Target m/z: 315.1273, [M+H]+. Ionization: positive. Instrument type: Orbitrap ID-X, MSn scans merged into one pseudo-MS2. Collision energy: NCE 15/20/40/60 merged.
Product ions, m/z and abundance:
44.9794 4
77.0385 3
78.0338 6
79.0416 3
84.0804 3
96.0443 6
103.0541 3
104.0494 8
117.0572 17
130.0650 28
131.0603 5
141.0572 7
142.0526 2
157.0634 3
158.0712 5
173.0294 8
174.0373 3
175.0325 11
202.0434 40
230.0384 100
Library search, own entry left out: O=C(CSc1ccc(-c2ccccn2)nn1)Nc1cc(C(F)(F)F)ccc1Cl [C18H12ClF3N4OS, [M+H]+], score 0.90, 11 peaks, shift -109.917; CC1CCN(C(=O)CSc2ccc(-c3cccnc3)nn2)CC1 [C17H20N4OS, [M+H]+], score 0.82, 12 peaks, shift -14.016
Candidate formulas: C16H18N4OS (-0.3 ppm), C15H22O5S (+3.9 ppm), C13H24F2O2S2 (+4.6 ppm); 23 CHNOPSFCl formulas within 5 ppm
Which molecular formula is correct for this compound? C16H18N4OS
Note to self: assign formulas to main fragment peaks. 230.0384 C11H8N3OS+; 202.0434 C10H8N3S+; 158.0712 C9H8N3+; 96.0443 C5H6NO+; 78.0338 C5H4N+
Calc. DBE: 10
Key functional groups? amide; thioether; pyridine; piperidine
Resolved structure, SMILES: O=C(CSc1ccc(-c2ccccn2)nn1)N1CCCCC1
